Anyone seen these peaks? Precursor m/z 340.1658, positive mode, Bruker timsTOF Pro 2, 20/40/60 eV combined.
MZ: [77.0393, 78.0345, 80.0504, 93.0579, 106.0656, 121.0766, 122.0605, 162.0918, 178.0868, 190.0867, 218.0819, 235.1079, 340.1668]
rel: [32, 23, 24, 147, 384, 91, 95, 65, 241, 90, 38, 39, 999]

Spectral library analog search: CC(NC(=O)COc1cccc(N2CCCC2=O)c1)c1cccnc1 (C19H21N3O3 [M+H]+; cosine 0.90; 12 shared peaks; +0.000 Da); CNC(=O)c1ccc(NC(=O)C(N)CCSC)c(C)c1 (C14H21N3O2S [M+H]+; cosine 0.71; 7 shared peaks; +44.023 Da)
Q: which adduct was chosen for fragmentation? [M+H]+
What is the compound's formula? C19H21N3O3
Which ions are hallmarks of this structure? 77.0393 = phenyl
Which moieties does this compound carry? amide, lactam, benzene ring, pyridine
Candidate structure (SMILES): CC(NC(=O)COc1cccc(N2CCCC2=O)c1)c1ccncc1
